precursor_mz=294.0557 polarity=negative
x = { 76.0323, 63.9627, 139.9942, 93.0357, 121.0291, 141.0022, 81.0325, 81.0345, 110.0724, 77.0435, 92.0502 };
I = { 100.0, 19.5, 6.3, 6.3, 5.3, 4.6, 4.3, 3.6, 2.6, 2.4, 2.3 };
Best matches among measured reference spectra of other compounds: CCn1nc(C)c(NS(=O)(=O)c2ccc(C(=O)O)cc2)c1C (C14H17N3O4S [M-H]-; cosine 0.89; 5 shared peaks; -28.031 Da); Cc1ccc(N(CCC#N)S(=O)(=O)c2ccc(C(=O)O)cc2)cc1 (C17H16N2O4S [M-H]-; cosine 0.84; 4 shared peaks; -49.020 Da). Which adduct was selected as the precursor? [M-H]-. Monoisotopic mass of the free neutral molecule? 295.0627. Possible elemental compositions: C12H13N3O4S (+1.0 ppm), C12H11ClFN5O (-2.2 ppm), C11H16F2NO2PS (+7.6 ppm), C12H14ClN5S (-9.7 ppm), C8H15ClN5O3P (+9.7 ppm); 52 CHNOPSFCl formulas within 10 ppm. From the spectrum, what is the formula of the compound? C12H13N3O4S. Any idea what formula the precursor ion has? C12H12N3O4S-. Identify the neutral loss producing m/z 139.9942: C8H10O3. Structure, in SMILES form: CCn1cc(NS(=O)(=O)c2ccc(C(=O)O)cc2)cn1. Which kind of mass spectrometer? Bruker timsTOF Pro 2. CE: 60 eV. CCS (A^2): 164.1.
